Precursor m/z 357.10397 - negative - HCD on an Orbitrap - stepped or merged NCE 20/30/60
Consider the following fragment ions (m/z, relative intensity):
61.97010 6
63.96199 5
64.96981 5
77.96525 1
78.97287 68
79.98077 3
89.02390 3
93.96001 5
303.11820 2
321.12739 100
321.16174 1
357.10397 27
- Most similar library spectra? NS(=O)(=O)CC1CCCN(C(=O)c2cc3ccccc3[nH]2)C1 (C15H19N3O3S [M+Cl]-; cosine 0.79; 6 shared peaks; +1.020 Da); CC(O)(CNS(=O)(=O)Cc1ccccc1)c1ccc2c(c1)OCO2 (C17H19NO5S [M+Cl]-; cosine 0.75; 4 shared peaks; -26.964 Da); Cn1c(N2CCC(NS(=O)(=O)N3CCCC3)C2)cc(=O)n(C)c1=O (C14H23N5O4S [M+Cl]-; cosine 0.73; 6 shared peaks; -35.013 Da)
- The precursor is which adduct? [M+Cl]-
- Enter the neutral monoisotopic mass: 322.1351
- Candidate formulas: C15H24ClFO4 (-0.5 ppm), C14H24F2N2S2 (-1.0 ppm), C16H22N2O3S (-1.7 ppm), C17H23O4P (+3.6 ppm), C8H21ClF2N6O3 (+4.3 ppm); 22 CHNOPSFCl formulas within 5 ppm
- Provide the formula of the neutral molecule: C16H22N2O3S
- Assign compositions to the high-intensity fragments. 321.12739 C16H21N2O3S-; 78.97287 HNO2S-; 64.96981 HO2S-; 63.96199 O2S-; 61.97010 NOS-
- Ring/double-bond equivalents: 7
- Deduced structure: NS(=O)(=O)Cc1cccc(C(=O)NC2CC23CCCCC3)c1
